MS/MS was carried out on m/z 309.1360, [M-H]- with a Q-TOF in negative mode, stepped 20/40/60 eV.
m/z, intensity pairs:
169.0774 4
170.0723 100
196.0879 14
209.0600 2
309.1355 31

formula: C17H18N4O2
precursor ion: C17H17N4O2-
name: 3-[(2-phenylpyrimidin-4-yl)amino]-1-(propan-2-yl)pyrrolidine-2,5-dione
smiles: CC(C)N1C(=O)CC(Nc2ccnc(-c3ccccc3)n2)C1=O
